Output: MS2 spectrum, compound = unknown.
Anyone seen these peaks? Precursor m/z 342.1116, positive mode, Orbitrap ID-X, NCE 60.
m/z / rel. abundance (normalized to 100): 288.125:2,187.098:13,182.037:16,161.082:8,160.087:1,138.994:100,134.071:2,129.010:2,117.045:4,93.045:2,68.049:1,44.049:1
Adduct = [M+H]+
Formula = C17H16ClN5O
Groups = amide; aniline nitrogen; benzene ring; pyrimidine; aryl chloride
Smiles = O=C(NCCNc1cc(-n2cccc2)ncn1)c1ccccc1Cl
